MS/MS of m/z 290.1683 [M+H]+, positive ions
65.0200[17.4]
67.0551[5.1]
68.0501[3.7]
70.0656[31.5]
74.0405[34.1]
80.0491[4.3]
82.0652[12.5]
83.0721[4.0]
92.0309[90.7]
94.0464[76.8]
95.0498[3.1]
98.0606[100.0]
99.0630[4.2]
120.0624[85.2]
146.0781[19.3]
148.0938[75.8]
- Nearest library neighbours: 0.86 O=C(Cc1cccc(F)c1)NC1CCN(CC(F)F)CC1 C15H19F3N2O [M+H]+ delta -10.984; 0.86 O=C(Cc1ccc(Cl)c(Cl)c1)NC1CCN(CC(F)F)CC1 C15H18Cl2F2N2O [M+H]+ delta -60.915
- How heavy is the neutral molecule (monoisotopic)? 289.1602
- Give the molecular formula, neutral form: C13H21F2N3O2
- Key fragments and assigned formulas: 148.0938 C7H12F2N+, 120.0624 C5H8F2N+, 98.0606 C5H8NO+, 94.0464 C3H6F2N+, 92.0309 C3H4F2N+
- Which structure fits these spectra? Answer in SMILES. O=C1CCCC(C(=O)NC2CCN(CC(F)F)CC2)N1
- Which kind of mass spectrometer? Bruker timsTOF Pro 2
- CE: 60 eV
- CCS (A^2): 167.2
